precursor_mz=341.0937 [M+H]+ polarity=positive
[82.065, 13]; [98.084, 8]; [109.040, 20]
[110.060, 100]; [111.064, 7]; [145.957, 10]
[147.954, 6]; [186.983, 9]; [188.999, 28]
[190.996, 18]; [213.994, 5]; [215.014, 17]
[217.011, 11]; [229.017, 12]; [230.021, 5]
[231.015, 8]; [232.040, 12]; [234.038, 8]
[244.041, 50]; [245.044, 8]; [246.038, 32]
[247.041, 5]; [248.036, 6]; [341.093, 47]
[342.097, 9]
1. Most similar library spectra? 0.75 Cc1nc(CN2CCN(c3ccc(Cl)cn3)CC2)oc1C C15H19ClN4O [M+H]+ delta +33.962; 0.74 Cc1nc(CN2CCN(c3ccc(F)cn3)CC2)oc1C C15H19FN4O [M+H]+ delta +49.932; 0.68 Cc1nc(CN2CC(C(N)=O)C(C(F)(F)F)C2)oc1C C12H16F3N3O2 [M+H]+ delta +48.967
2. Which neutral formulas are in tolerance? C15H18Cl2N4O (+1.9 ppm), C16H18F2N2S2 (-4.5 ppm), C11H10F2N8O3 (+6.0 ppm), C15H13N6O2P (+7.8 ppm); 101 CHNOPSFCl formulas within 10 ppm
3. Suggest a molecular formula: C15H18Cl2N4O
4. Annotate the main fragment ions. 244.041 C10H12Cl2N3+; 188.999 C7H7Cl2N2+; 110.060 C6H8NO+
5. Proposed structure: Cc1nc(CN2CCN(c3ncc(Cl)cc3Cl)CC2)oc1C
6. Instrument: Bruker timsTOF Pro 2
7. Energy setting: stepped 20/40/60 eV
8. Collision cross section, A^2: 181.3
